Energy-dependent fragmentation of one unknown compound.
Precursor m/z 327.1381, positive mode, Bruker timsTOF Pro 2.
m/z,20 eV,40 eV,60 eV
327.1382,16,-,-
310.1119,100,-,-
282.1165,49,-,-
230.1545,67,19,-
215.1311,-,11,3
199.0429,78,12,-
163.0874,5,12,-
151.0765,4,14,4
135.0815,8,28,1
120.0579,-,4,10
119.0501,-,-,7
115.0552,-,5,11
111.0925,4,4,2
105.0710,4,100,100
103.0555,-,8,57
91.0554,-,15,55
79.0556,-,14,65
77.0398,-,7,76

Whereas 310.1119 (C15H20NO4S+) is the most intense fragment under gentle conditions, 105.0710 (C8H9+) prevails under harsh ones.
adduct	[M+H]+
fragments	310.1119 C15H20NO4S+; 282.1165 C14H20NO3S+; 199.0429 C9H11O3S+; 135.0815 C9H11O+; 120.0579 C8H8O+; 115.0552 C9H7+; 105.0710 C8H9+; 103.0555 C8H7+
formula	C15H22N2O4S
smiles	COc1c(C)cc(S(=O)(=O)N2CC(C)C(C(N)=O)C2)cc1C
